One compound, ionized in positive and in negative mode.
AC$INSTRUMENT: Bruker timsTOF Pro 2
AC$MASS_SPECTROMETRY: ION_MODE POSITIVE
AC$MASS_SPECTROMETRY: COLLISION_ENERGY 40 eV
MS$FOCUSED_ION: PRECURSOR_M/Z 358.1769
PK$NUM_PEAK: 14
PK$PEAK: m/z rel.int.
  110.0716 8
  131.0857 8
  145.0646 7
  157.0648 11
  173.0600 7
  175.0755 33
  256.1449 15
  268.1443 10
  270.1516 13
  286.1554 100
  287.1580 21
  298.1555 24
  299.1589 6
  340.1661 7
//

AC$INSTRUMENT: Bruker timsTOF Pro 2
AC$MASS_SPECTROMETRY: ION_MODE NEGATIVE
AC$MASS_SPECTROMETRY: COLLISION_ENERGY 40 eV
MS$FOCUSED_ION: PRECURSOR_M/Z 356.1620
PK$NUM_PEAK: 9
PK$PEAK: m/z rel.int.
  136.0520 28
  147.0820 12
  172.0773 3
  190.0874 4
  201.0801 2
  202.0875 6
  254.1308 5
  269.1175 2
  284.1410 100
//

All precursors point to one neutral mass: 357.1696 from 358.1769 as [M+H]+; 357.1693 from 356.1620 as [M-H]-.
Identify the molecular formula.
C19H23N3O4
Which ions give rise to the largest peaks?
from the [M-H]- precursor, 284.1410 C16H18N3O2-; 254.1308 C15H16N3O-; 190.0874 C11H12NO2-; 147.0820 C10H11O-; 136.0520 C6H6N3O-
Record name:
3-{3,5-dimethyl-4-[3-(oxolan-3-yl)benzamido]-1H-pyrazol-1-yl}propanoic acid
Top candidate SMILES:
Cc1nn(CCC(=O)O)c(C)c1NC(=O)c1cccc(C2CCOC2)c1
